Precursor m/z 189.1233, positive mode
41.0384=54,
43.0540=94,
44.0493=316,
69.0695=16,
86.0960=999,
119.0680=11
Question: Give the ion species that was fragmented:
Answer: [M+H]+
Question: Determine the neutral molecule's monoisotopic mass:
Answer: 188.1161
Question: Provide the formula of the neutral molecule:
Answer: C8H16N2O3
Question: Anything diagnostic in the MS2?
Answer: 86.0960 = leucine/isoleucine immonium
Question: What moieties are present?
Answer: carboxylic acid; amide; primary amine
Question: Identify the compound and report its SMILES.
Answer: CC(C)CC(NC(=O)CN)C(=O)O
Question: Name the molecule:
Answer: Glycyl-L-leucine
Question: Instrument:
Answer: Orbitrap ID-X
Question: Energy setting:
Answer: NCE 60
